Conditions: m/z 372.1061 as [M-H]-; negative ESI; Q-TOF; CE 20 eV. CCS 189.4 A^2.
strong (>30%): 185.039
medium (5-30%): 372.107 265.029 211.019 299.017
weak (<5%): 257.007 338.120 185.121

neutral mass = 373.1130
precursor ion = C15H22N3O4S2-
fragments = 299.017 C11H11N2O4S2-, 257.007 C9H9N2O3S2-, 211.019 C8H7N2O3S-, 185.039 C7H9N2O2S-
neutral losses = C4H11N (diethylamine) to 299.017
formula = C15H23N3O4S2
rdbe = 6
groups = amide; sulfonamide; thioether; benzene ring
smiles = CCN(CC)C(=O)CSCC(=O)Nc1ccc(S(=O)(=O)NC)cc1
name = N,N-diethyl-2-[({[4-(methylsulfamoyl)phenyl]carbamoyl}methyl)sulfanyl]acetamide
